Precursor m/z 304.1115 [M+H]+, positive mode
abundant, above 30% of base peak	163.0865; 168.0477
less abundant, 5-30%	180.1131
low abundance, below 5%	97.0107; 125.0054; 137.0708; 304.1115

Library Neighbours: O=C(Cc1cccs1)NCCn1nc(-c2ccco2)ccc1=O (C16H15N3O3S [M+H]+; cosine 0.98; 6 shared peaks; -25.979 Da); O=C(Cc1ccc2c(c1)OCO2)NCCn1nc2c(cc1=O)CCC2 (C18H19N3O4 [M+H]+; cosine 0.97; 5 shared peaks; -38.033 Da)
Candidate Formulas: C15H17N3O2S (+0.2 ppm), C9H23Cl2N5S (-3.0 ppm), C12H18FN3O3S (-3.5 ppm); 21 CHNOPSFCl formulas within 5 ppm
Formula: C15H17N3O2S
Fragments: 180.1131 C9H14N3O+, 168.0477 C8H10NOS+, 163.0865 C9H11N2O+
Groups: amide; thiophene
Smiles: O=C(Cc1cccs1)NCCn1nc2c(cc1=O)CCC2
Instrument: Orbitrap ID-X
Collision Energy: NCE 30
